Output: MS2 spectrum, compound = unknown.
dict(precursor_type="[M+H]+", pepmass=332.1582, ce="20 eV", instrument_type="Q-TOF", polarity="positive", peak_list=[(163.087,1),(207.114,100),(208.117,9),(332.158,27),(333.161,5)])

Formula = C15H20F3N3O2
Rdbe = 6
Groups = amide; pyrazole; trifluoromethyl
Smiles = CCn1nc(C(=O)N2CC(C(F)(F)F)C2)c2c1C(C)OC(C)C2
